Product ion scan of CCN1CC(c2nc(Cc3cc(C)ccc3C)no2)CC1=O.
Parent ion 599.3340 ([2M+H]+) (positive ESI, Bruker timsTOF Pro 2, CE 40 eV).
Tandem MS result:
strong (>30%): 119.086 [C9H11+] 243.114 [C14H15N2O2+] 300.172 [C17H22N3O2+]
medium (5-30%): 161.109 [C10H13N2+] 215.119 [C13H15N2O+]
